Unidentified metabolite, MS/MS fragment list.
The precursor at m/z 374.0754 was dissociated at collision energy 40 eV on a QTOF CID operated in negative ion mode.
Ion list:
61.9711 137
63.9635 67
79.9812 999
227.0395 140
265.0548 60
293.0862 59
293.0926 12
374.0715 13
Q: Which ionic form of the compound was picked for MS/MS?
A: [M-H]-
Q: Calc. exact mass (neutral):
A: 375.0824
Q: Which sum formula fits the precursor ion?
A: C16H16N5O2S2-
Q: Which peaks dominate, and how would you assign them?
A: 227.0395 C11H7N4S-, 79.9812 H2NO2S-, 61.9711 NOS-
Q: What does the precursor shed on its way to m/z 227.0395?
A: C5H9NO2S
Q: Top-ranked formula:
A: C16H17N5O2S2
Q: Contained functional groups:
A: aniline nitrogen, sulfonamide, pyridine, thiophene, pyrimidine
Q: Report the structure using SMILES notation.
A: c1csc2nc(-c3ccccn3)nc(NCC3(S(N)(=O)=O)CCC3)c12
